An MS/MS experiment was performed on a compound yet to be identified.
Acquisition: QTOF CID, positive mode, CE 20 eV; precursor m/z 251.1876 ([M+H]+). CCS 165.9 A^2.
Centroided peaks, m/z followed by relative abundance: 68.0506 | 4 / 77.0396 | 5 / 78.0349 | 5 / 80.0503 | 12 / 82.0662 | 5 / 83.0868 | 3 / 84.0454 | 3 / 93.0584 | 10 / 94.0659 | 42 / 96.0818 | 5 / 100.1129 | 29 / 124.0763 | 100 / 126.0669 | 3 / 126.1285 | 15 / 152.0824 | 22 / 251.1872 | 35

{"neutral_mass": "250.1794", "precursor_ion": "C13H23N4O+", "fragments": "152.0824 C7H10N3O+; 126.1285 C8H16N+; 100.1129 C6H14N+", "formula": "C13H22N4O", "rdbe": "5", "groups": "secondary amine", "smiles": "CC(NC1CCCCC1)c1cn(C2COC2)nn1", "name": "N-{1-[1-(oxetan-3-yl)-1H-1,2,3-triazol-4-yl]ethyl}cyclohexanamine"}
